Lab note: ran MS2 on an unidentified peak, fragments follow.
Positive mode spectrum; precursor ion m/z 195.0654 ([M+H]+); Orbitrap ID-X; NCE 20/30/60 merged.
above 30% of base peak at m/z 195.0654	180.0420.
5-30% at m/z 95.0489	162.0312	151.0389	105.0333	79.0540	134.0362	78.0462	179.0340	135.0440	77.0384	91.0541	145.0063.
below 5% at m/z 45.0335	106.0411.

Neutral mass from [M+H]+: 195.0654 - 1.0073 = 194.0581 Da.
How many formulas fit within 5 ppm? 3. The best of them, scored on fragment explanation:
C10H10O4 +1.1 ppm, 98%
C8H12F2OS +2.2 ppm, 75%
C7H11FO5 -4.8 ppm, 2%
C10H10O4 explains m/z 134.0362 as C8H6O2+, a fragment for which C8H12F2OS has no subformula.
Consensus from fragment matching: C10H10O4 (+1.1 ppm error, RDBE 6).
Candidate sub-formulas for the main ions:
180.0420 C9H8O4+, loss of a methyl radical (CH3)
179.0340 C9H7O4+, loss of CH4
162.0312 C9H6O3+, loss of CH5O
151.0389 C8H7O3+, loss of C2H4O
134.0362 C8H6O2+, loss of C2H5O2
105.0333 C7H5O+, loss of C3H6O3; benzoyl
95.0489 C6H7O+, loss of C4H4O3
79.0540 C6H7+, loss of C4H4O4
78.0462 C6H6+, loss of C4H5O4
Everything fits Meconin, C10H10O4, SMILES COc1ccc2c(c1OC)C(=O)OC2.
